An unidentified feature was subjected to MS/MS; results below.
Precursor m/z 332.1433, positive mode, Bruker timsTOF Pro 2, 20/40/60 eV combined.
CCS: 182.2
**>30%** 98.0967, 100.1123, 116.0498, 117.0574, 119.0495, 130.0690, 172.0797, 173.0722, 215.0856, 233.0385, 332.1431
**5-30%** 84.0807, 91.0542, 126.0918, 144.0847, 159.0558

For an [M+H]+ ion, the uncharged species has mass 332.1433 - 1.0073 = 331.1360 Da.
The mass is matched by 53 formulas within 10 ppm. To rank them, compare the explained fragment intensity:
C17H21N3O2S +1.7 ppm, 100%
C12H22ClN7S +4.3 ppm, 88%
C14H22FN3O3S -1.7 ppm, 87%
C10H18FN9OS +6.4 ppm, 86%
Fragment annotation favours C17H21N3O2S, with a +1.7 ppm error and RDBE of 9.
Reading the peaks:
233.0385 C11H9N2O2S+, loss of C6H13N
172.0797 C8H14NOS+, loss of C9H8N2O
159.0558 C9H7N2O+, loss of C8H15NOS
130.0690 C6H12NS+, loss of C11H10N2O2
126.0918 C7H12NO+, loss of C10H10N2OS
100.1123 C6H14N+, loss of C11H8N2O2S
98.0967 C6H12N+, loss of C11H10N2O2S
Cleavage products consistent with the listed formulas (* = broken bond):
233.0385 *C(=O)CSc1nnc(-c2ccccc2C)o1
172.0797 *SCC(=O)N1CCC(C)CC1
159.0558 *c1nnc(-c2ccccc2C)o1
126.0918 *C(=O)N1CCC(C)CC1
Compound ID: 2-{[5-(2-methylphenyl)-1,3,4-oxadiazol-2-yl]sulfanyl}-1-(4-methylpiperidin-1-yl)ethan-1-one; molecular formula C17H21N3O2S; SMILES Cc1ccccc1-c1nnc(SCC(=O)N2CCC(C)CC2)o1
